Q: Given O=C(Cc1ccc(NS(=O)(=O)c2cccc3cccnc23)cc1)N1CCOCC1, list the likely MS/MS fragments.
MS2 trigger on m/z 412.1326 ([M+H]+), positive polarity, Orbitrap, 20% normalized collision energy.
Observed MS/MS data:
106.0650  7 "C7H8N+"
203.1178  3 "C12H15N2O+"
220.1207  9 "C12H16N2O2+"
412.1323  100 "C21H22N3O4S+"
